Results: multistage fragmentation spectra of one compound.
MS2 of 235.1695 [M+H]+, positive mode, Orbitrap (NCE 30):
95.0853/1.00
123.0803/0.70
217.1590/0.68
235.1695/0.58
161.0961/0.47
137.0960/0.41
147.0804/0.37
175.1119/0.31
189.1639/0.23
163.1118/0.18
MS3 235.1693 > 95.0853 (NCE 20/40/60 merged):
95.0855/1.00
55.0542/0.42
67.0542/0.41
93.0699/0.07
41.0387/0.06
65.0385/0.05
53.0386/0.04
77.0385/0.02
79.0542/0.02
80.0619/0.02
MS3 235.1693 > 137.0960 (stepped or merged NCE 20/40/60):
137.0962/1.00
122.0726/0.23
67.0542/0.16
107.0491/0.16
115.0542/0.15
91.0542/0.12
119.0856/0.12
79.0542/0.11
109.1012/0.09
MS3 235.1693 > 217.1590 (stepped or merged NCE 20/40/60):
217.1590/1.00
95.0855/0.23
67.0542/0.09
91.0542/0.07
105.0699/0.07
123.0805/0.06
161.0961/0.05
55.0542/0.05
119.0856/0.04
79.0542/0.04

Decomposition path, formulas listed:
C15H23O2+ -(C8H12O2)-> C7H11+
C15H23O2+ -(C6H10O)-> C9H13O+
C15H23O2+ -(H2O)-> C15H21O+
Formula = C15H22O2
Smiles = CC1CCC2C(C(=O)O)=CC3CC(C)(C)CC132
